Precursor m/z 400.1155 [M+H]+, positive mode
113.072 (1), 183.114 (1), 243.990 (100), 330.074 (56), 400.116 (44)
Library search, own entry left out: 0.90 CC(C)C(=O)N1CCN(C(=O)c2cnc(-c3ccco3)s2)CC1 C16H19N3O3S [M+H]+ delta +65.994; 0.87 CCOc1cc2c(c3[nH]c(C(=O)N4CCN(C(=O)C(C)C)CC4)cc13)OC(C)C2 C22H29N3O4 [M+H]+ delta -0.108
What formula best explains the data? C20H21N3O2S2
Candidate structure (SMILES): c12ccccc1sc(-c1ccc(C(=O)N3CCN(C(=O)C(C)C)CC3)s1)n2
Instrument: Bruker timsTOF Pro 2
Energy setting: 20 eV
Collision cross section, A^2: 197.0
